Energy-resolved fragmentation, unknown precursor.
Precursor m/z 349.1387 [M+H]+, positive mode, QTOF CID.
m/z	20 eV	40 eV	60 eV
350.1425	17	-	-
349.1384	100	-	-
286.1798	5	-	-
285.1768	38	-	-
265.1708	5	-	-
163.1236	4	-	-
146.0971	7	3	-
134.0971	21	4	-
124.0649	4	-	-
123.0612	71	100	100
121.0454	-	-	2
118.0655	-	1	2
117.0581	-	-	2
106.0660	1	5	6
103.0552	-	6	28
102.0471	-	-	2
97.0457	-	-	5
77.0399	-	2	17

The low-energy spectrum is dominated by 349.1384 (C18H22FN2O2S+), the high-energy spectrum by 123.0612 (C8H8F+).
{"fragments": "123.0612 C8H8F+", "formula": "C18H21FN2O2S", "smiles": "Cc1ccc(CS(=O)(=O)NCC2(c3ccccn3)CCC2)c(F)c1"}
